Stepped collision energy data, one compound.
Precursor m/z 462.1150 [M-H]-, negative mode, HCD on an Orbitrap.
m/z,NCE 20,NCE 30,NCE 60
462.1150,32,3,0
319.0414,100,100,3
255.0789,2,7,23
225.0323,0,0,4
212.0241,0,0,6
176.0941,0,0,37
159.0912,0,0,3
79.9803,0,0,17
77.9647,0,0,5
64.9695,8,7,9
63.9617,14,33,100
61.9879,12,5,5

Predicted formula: C21H25N3O5S2. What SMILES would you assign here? COc1ccc(N2CCCCS2(=O)=O)cc1S(=O)(=O)NCCc1c[nH]c2ccccc12.
